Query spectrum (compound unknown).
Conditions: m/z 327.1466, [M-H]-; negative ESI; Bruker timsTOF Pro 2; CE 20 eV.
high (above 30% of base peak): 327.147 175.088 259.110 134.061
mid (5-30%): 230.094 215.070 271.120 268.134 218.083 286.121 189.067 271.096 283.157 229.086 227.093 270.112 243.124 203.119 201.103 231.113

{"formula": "C17H20N4O3", "smiles": "CCc1onc(C)c1NC(=O)c1cc(C(C)C)nc2onc(C)c12", "name": "N-(5-ethyl-3-methyl-1,2-oxazol-4-yl)-3-methyl-6-(propan-2-yl)-[1,2]oxazolo[5,4-b]pyridine-4-carboxamide"}
